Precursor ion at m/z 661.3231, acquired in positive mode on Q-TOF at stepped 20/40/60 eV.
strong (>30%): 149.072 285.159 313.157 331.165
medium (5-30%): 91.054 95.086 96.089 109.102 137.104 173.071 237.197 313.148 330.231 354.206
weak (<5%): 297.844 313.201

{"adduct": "[2M+H]+", "neutral_mass": "330.1580", "formula": "C18H22N2O4", "smiles": "COc1ccc(C#N)cc1NC(=O)CC1(C(=O)O)CCCCCC1"}
